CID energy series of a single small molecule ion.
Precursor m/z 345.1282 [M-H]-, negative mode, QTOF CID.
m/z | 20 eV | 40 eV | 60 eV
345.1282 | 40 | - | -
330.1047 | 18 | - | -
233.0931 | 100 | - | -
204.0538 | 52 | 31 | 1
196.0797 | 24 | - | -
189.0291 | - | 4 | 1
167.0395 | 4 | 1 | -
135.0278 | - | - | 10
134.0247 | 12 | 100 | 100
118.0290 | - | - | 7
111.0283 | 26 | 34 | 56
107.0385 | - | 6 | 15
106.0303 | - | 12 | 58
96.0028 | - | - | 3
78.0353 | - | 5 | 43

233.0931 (C12H13N2O3-) is most intense at low collision energy but is overtaken by 134.0247 (C7H4NO2-) at high collision energy.
Main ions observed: 330.1047 C17H18N2O3S-, 233.0931 C12H13N2O3-, 204.0538 C10H8N2O3-, 196.0797 C10H14NOS-, 134.0247 C7H4NO2-, 111.0283 C6H7S-, 107.0385 C6H5NO-, 106.0303 C6H4NO-. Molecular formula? C18H22N2O3S. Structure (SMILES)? CCc1ccc(C(=O)N(CC)CC(=O)Nc2ccc(OC)cc2)s1.
